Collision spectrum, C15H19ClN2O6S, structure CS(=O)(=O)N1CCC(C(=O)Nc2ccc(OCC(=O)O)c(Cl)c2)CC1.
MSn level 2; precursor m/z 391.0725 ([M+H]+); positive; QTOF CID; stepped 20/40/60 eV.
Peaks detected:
162.059 999 C6H12NO2S+
84.081 403 C5H10N+
190.054 387 C7H12NO3S+
108.012 204 C2H6NO2S+
82.066 49 C5H8N+
112.076 23 C6H10NO+
